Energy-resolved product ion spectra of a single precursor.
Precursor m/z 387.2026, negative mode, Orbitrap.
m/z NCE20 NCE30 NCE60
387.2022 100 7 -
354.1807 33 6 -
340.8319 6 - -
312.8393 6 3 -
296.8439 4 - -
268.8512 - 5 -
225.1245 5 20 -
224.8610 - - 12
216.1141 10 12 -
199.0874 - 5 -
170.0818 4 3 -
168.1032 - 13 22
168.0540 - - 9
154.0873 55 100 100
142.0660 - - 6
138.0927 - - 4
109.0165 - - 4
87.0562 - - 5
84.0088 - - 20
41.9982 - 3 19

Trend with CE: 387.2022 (C20H27N4O4-) dominant early, 154.0873 (C8H12NO2-) dominant late.
adduct: [M-H]-
formula: C20H28N4O4
name: Ilomastat
smiles: [nH]1cc(CC(NC(=O)C(CC(=O)NO)CC(C)C)C(=O)NC)c2ccccc12
